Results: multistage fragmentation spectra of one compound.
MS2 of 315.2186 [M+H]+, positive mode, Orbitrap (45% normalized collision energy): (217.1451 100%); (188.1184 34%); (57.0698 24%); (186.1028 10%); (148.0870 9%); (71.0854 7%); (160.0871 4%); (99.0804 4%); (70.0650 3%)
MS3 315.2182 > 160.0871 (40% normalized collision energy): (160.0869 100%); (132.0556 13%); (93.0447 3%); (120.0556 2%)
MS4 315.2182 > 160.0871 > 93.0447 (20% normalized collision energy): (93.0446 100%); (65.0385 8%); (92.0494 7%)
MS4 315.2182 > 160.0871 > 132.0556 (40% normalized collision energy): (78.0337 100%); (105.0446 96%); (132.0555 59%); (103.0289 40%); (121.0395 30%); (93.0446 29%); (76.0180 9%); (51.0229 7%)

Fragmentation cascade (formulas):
C18H27N4O+ -(C9H17NO)-> C9H10N3+ -(C2H4)-> C7H6N3+
1. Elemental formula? C18H26N4O
2. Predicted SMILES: CCn1c(C2CCN(C(=O)CC(C)(C)C)C2)nc2cccnc21
3. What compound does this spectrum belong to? 1-(3-{3-ETHYL-3H-IMIDAZO[4,5-B]PYRIDIN-2-YL}PYRROLIDIN-1-YL)-3,3-DIMETHYLBUTAN-1-ONE
